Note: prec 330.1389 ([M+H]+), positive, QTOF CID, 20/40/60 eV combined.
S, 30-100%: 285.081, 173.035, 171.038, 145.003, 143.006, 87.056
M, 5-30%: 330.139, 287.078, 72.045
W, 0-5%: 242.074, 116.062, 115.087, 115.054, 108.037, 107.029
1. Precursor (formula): C15H22ClFN3O2+
2. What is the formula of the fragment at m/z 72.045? C3H6NO+
3. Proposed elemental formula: C15H21ClFN3O2
4. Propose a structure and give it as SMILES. CN(C)C(=O)NCCNC(=O)C(C)(C)c1ccc(Cl)cc1F
